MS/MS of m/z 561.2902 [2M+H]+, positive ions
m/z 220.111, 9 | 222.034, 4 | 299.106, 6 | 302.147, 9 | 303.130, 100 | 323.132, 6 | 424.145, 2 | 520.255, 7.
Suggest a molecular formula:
C14H20N2O4
Which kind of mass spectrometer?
Bruker timsTOF Pro 2
Energy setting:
stepped 20/40/60 eV
Collision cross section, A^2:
232.4
